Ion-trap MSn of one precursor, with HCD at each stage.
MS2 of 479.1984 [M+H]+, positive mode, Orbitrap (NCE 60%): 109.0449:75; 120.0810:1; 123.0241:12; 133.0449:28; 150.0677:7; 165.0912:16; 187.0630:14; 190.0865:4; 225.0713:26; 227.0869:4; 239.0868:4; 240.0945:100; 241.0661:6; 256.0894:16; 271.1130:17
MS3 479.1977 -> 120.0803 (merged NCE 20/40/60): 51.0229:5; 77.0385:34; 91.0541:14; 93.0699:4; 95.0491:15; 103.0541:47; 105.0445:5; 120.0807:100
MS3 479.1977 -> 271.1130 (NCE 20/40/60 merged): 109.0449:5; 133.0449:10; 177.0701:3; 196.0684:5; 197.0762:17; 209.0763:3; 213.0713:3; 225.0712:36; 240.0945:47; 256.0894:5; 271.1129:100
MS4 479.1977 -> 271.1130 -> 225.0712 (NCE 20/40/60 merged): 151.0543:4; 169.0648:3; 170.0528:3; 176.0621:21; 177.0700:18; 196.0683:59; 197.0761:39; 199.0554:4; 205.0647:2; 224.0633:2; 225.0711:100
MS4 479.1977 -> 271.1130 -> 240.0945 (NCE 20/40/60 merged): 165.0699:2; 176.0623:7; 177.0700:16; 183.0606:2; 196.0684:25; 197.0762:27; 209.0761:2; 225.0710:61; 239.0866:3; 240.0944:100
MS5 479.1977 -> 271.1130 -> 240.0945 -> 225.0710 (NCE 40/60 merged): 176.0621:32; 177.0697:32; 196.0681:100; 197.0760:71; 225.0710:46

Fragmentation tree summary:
C27H28FN2O5+ -(C19H18FNO5)-> C8H10N+
C27H28FN2O5+ -(C10H12N2O3)-> C17H16FO2+ -(C2H6O)-> C15H10FO+
C27H28FN2O5+ -(C10H12N2O3)-> C17H16FO2+ -(CH3O)-> C16H13FO+ -(CH3)-> C15H10FO+
- Formula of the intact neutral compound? C27H27FN2O5
- Predicted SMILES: COc1cc2c(cc1OC)C(c1ccc(F)cc1)N(C(=O)NC(Cc1ccccc1)C(=O)O)CC2
